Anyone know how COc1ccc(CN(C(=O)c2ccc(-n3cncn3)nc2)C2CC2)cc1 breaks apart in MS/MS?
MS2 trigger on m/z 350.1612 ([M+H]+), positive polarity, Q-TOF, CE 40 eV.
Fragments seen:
strong (>30%): 121.066 [C8H9O+] 187.062 [C9H7N4O+] 323.150
medium (5-30%): 119.049 [C8H7O+] 146.060 [C9H8NO+] 147.080 [C10H11O+] 148.051 176.107 [C11H14NO+]
CCS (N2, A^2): 196.2
